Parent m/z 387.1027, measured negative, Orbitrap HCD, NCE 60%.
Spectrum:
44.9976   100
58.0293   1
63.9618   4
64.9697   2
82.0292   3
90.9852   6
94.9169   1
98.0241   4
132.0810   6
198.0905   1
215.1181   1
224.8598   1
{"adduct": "[M+HCOO]-", "neutral_mass": "342.1050", "candidate_formulas": "C14H21ClF2O5 (-0.2 ppm), C10H20ClFN6O2S (+1.2 ppm), C16H12F2N6O (+1.3 ppm), C15H19FN2O4S (-1.3 ppm), C13H13F3N6O2 (-2.1 ppm); 43 CHNOPSFCl formulas within 5 ppm", "formula": "C15H19FN2O4S", "smiles": "C1(c2ccccc2F)CCN(C(=O)CNC(C)=O)CCS1(=O)=O"}
